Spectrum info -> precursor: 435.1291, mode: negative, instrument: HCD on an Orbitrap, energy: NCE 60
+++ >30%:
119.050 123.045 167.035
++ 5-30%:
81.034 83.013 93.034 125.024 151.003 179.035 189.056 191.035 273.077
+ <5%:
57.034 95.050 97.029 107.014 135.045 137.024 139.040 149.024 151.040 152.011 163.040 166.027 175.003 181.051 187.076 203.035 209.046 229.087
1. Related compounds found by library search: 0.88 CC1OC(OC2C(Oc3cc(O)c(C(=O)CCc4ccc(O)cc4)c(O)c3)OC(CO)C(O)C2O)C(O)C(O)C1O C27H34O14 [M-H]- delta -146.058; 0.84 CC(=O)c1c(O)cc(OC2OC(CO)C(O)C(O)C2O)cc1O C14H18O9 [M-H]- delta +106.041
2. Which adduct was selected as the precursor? [M-H]-
3. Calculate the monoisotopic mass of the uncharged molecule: 436.1369
4. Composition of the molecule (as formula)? C21H24O10
5. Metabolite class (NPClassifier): Shikimates and Phenylpropanoids > Flavonoids > Chalcones
6. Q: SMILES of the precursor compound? c1(O)cc(OC2OC(CO)C(O)C(O)C2O)cc(O)c1C(=O)CCc1ccc(O)cc1
7. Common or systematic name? Trilobatin
8. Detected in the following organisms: Lithocarpus polystachyus, Lithocarpus litseifolius, among others
